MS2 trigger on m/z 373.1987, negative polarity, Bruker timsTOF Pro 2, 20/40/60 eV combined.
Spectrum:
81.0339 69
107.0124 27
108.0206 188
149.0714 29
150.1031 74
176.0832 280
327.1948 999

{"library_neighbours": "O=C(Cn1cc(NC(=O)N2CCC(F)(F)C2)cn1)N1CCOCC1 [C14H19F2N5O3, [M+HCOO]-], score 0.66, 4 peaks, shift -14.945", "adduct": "[M+HCOO]-", "formula": "C17H24N6O", "fragments": "327.1948 C17H23N6O-, 176.0832 C9H10N3O-, 150.1031 C8H12N3-, 108.0206 C4H2N3O-", "groups": "urea; pyrazole", "smiles": "CC(C1CC1)n1cc(NC(=O)Nc2cnn(C3CCCC3)c2)cn1"}
